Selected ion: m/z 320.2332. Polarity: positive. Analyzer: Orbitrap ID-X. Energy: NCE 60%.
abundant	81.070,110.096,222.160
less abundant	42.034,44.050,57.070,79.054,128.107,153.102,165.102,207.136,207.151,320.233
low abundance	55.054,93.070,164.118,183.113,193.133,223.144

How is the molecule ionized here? [M+H]+
Anyone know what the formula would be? C18H29N3O2
Q: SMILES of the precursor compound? OC1CCCCC1N1CC(Cn2nc(C(C)(C)C)ccc2=O)C1
